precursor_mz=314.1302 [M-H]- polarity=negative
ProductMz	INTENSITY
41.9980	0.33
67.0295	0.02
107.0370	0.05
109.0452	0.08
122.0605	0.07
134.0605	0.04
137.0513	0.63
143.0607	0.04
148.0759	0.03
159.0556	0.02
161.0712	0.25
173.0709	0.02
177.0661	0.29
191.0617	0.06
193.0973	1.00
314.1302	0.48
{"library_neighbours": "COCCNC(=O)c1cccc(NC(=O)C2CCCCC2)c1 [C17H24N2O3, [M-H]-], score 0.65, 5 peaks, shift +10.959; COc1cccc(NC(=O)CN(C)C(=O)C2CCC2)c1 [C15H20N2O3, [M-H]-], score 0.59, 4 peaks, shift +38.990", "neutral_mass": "315.1383", "candidate_formulas": "C12H18F5N3O (+1.5 ppm), C17H18FN3O2 (-2.6 ppm), C12H27ClNO4P (+2.7 ppm), C9H20ClF2N7O (-3.5 ppm), C10H18FN9S (-4.8 ppm); 20 CHNOPSFCl formulas within 5 ppm", "formula": "C17H18FN3O2", "fragments": "193.0973 C10H13N2O2-, 137.0513 C7H6FN2-, 41.9980 CNO-", "diagnostic_ions": "41.9980 = cyanate", "smiles": "COc1ccccc1NC(C)C(=O)NN=Cc1ccc(F)cc1", "name": "N'-(4-fluorobenzylidene)-2-(2-methoxyanilino)propanohydrazide", "instrument": "Orbitrap ID-X", "collision_energy": "30% (normalized)"}
